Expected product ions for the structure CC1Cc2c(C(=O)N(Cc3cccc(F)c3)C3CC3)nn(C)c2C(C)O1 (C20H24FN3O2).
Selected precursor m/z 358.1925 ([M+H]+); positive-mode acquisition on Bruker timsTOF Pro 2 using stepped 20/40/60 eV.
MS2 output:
{"peaks": [[109.0451, 82], [149.0715, 557], [193.0979, 1000], [275.1560, 24], [358.1926, 45]]}
CCS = 184.8
